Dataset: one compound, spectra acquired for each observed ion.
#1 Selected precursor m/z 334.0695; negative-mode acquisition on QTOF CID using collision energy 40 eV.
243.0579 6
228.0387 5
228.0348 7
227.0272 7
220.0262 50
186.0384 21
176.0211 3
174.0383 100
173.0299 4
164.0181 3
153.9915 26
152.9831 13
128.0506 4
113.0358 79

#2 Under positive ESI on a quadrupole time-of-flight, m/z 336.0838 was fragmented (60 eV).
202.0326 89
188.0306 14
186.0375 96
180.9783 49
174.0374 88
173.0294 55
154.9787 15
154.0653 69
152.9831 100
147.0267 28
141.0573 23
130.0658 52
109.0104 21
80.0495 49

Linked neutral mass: 335.0768 from 334.0695 as [M-H]-, 335.0765 from 336.0838 as [M+H]+
Q: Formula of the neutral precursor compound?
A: C15H17N3O2S2
Q: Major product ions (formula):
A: from the [M-H]- precursor, 220.0262 C11H10NS2-, 186.0384 C11H8NS-, 174.0383 C10H8NS-, 153.9915 C7H6S2-, 113.0358 C4H5N2O2-
Q: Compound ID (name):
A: N-methyl-2-{[2-(1H-pyrrol-1-yl)-4H,5H,7H-thieno[2,3-c]thiopyran-3-yl]formamido}acetamide
Q: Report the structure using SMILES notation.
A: CNC(=O)CNC(=O)c1c(-n2cccc2)sc2c1CCSC2
